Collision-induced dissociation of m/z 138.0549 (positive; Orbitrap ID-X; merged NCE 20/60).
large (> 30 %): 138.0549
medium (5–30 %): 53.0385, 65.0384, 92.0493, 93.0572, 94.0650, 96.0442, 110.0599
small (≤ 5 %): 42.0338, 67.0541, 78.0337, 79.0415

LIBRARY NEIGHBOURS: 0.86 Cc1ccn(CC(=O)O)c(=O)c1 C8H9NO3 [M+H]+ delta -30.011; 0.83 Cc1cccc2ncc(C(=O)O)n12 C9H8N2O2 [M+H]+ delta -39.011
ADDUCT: [M]+
FORMULA: C7H8NO2+
FRAGMENTS: 110.0599 C6H8NO+, 96.0442 C5H6NO+, 94.0650 C6H8N+, 93.0572 C6H7N+, 92.0493 C6H6N+, 79.0415 C5H5N+, 78.0337 C5H4N+
NP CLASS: Alkaloids / Nicotinic acid alkaloids
SMILES: C[n+]1cccc(C(=O)O)c1
NAME: Trigonelline
REPORTED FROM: Coffea arabica, Schumanniophyton magnificum, Pisum sativum, Trigonella foenum-graecum and 33 more
